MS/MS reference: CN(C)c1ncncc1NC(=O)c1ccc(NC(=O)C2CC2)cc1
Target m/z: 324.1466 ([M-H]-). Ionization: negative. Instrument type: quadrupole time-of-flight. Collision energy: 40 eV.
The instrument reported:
| m/z | rel. int. | ion |
|---|---|---|
| 92.0504 | 39 | C6H6N- |
| 149.0474 | 24 | C6H5N4O- |
| 159.0694 | 14 |  |
| 160.0769 | 100 | C10H10NO- |
| 211.0631 | 11 | C11H7N4O- |
| 222.0791 | 12 | C12H8N5- |
| 291.1126 | 9 | C16H13N5O- |
| 324.1470 | 80 | C17H18N5O2- |
Ion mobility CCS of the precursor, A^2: 187.0
